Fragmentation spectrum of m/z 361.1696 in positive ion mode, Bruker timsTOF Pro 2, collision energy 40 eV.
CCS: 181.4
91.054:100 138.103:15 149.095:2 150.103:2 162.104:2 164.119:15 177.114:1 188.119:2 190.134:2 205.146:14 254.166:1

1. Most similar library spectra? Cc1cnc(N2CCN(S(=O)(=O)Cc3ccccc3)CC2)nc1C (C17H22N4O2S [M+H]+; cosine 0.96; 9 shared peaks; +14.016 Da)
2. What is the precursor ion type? [M+H]+
3. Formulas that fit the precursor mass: C13H27F2N2O5P (-0.7 ppm), C18H24N4O2S (+0.9 ppm), C11H27ClFN6O2P (+4.9 ppm), C20H25ClN2O2 (+5.2 ppm), C14H26F2O8 (+7.6 ppm); 74 CHNOPSFCl formulas within 10 ppm
4. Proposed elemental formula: C18H24N4O2S
5. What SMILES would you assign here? CC(C)c1ccnc(N2CCN(S(=O)(=O)Cc3ccccc3)CC2)n1
6. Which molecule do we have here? 2-(4-phenylmethanesulfonylpiperazin-1-yl)-4-(propan-2-yl)pyrimidine
